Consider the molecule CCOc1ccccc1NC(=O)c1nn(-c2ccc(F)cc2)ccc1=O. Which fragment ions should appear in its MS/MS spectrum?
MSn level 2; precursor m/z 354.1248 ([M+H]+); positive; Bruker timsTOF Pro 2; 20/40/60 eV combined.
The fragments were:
m/z INTENSITY
95.0297 3.2
107.0297 10.8
114.0334 3.0
134.0405 39.0
141.0450 9.5
145.0401 25.1
160.0439 13.9
161.0512 10.1
163.0434 6.8
189.0463 69.5
217.0418 18.8
280.0898 3.8
308.0841 84.7
336.1151 19.3
354.1260 100.0
Collision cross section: 250.6
